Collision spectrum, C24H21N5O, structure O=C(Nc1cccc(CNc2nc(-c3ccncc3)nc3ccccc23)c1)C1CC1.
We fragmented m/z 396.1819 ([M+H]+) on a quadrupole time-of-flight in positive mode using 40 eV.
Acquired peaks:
strong (>30%): 328.1563 [C20H18N5+] 174.0918 [C11H12NO+] 146.0969 [C10H12N+] 146.0604 [C9H8NO+] 132.0449 [C8H6NO+]
medium (5-30%): 396.1824 [C24H22N5O+] 223.0983 [C13H11N4+] 156.0813 [C11H10N+] 132.0813 [C9H10N+] 131.0733 [C9H9N+] 129.0703 106.0657 [C7H8N+]
CCS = 198.5
